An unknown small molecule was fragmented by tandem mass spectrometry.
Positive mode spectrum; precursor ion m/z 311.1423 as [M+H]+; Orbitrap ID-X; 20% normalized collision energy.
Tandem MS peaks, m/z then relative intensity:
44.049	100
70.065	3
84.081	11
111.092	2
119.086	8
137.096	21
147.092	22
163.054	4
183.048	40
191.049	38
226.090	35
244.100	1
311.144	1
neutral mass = 310.1351
precursor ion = C15H23N2O3S+
fragments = 191.049 C6H11N2O3S+, 183.048 C9H11O2S+, 44.049 C2H6N+
formula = C15H22N2O3S
rdbe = 6
groups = amide, sulfonamide, benzene ring
smiles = Cc1cc(C)c(S(=O)(=O)N(C)CC(=O)NC2CC2)c(C)c1
